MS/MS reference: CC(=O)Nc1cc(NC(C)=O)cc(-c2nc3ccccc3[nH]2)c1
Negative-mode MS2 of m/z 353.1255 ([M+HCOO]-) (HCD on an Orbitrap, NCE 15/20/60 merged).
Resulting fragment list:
strong (>30%): 223.098 265.108 307.120
medium (5-30%): 182.071
